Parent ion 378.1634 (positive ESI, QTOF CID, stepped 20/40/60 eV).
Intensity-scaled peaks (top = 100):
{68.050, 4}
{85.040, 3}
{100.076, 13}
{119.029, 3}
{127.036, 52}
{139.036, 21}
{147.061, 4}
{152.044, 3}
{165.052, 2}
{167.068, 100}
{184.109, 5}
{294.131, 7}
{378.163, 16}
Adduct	[M+H]+
Formula	C19H21F2N3O3
Smiles	COC1CC(c2nnc(C)o2)N(C(=O)C2(c3ccc(F)cc3F)CCC2)C1
